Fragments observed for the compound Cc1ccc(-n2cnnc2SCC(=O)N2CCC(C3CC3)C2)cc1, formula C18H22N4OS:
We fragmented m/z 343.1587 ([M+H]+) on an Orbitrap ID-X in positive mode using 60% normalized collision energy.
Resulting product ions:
55.0290 54
112.1119 7
142.0650 11
145.0759 15
146.0837 24
150.0370 91
156.0840 11
160.0869 14
171.0790 9
177.0480 23
204.0589 100
232.0538 27
